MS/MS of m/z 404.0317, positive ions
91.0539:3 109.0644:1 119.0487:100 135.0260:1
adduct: [M+H]+
formula: C19H18BrNO2S
groups: ester, benzene ring, pyrrolidine, aryl bromide
name: 4-bromo-2-(1-pyrrolidinylcarbonothioyl)phenyl 2-methylbenzoate
smiles: Cc1ccccc1C(=O)Oc1ccc(Br)cc1C(=S)N1CCCC1
instrument: Orbitrap ID-X
collision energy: NCE 30
